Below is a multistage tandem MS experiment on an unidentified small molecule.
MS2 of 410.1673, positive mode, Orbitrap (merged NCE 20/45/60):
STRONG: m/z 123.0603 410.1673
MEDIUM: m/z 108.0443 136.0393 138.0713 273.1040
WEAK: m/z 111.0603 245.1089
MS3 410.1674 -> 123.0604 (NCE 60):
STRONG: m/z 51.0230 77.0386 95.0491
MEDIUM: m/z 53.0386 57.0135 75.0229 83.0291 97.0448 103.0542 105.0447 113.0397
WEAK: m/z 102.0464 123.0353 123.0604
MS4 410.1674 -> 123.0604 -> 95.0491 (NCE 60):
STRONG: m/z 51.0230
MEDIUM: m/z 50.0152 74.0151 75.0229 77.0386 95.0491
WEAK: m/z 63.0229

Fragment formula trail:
C23H22F2N3O2+ -(C15H14FN3O2)-> C8H8F+
Adduct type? [M+H]+
Deduce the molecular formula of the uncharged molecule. C23H21F2N3O2
Structure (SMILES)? Cc1cc(CNC(=O)c2cncc(C(=O)NCc3ccc(F)c(C)c3)c2)ccc1F
